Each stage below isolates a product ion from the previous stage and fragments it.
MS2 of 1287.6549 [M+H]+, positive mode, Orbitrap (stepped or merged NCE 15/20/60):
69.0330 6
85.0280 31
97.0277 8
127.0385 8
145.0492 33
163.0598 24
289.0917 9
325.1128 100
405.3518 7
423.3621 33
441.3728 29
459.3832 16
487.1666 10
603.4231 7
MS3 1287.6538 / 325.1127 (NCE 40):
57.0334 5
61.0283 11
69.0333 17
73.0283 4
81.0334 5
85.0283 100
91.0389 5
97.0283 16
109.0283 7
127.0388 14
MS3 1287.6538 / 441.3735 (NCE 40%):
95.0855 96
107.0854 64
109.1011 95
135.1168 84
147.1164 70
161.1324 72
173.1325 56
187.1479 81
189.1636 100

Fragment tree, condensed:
C60H103O29+, minus C48H82O19 gives C12H21O10+
{"formula": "C60H102O29", "smiles": "CC(CCC(OC1OC(COC2OC(CO)C(O)C(O)C2O)C(O)C(O)C1OC1OC(CO)C(O)C(O)C1O)C(C)(C)O)C1CCC2(C)C3CC=C4C(CCC(OC5OC(CO)C(OC6OC(CO)C(O)C(O)C6O)C(O)C5O)C4(C)C)C3(C)C(O)CC12C", "name": "Isomogroside V"}
